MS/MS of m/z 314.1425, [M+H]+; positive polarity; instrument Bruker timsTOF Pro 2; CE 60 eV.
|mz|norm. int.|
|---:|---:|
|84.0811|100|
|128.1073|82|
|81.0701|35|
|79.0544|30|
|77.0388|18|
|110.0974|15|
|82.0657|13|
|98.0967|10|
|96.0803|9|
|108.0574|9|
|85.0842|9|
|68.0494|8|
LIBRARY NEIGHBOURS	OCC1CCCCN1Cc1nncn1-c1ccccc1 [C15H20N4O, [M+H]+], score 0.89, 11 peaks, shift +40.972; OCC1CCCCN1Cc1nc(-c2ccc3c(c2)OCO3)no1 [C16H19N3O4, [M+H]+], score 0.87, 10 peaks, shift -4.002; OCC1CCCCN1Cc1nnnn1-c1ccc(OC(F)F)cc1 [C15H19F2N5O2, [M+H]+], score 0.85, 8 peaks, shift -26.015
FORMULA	C15H23NO4S
DIAGNOSTIC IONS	84.0811 = tetrahydropyridinium (piperidine type), 77.0388 = phenyl
SMILES	COc1cccc(S(=O)(=O)CCN2CCCCC2CO)c1
